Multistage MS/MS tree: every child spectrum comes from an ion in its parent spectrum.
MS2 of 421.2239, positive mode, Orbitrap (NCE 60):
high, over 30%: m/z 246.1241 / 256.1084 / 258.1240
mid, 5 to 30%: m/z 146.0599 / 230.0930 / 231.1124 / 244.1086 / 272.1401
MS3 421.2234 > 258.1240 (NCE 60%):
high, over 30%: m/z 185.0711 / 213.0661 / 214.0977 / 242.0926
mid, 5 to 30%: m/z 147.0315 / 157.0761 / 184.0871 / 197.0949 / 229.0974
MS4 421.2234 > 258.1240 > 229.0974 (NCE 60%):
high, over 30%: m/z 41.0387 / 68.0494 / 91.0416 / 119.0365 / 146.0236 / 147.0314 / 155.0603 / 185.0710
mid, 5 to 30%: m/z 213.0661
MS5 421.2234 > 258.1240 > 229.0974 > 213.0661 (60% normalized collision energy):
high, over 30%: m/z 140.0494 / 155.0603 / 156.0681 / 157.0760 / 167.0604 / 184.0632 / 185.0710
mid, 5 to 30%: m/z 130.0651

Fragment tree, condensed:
C24H29N4O3+ -(C10H13NO)-> C14H16N3O2+ -(CH3N)-> C13H13N2O2+ -(CH4)-> C12H9N2O2+
Adduct	[M+H]+
Formula	C24H28N4O3
Smiles	COc1cc2nc(C3CC3)nc(N3CCN(c4ccccc4OC)CC3)c2cc1OC
